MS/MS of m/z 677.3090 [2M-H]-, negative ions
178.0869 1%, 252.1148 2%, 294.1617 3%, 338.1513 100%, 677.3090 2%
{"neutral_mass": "339.1583", "formula": "C19H21N3O3", "fragments": "338.1513 C19H20N3O3-", "smiles": "CC(Cc1ccc(NC(=O)C2CCc3ncncc3C2)cc1)C(=O)O", "instrument": "Bruker timsTOF Pro 2", "collision_energy": "stepped 20/40/60 eV", "ccs": "257.0"}
